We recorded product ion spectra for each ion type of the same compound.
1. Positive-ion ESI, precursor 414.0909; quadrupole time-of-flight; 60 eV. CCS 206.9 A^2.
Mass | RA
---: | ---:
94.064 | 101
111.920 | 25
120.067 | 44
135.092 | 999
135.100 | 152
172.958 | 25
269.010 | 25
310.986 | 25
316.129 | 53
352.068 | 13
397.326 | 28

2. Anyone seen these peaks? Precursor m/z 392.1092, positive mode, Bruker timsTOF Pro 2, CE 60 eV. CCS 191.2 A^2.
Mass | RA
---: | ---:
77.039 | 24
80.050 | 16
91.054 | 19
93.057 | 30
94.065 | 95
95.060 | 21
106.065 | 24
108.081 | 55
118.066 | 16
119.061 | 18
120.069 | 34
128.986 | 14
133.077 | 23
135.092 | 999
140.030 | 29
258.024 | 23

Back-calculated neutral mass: 391.1017 from 414.0909 as [M+Na]+, 391.1019 from 392.1092 as [M+H]+.
Molecular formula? C18H16ClF2N5O
Main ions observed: from the [M+H]+ precursor, 135.092 C8H11N2+, 108.081 C7H10N+, 94.065 C6H8N+
Canonical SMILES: Cn1ncc2c1CCCC2Nc1cnn(-c2ccc(F)cc2F)c(=O)c1Cl
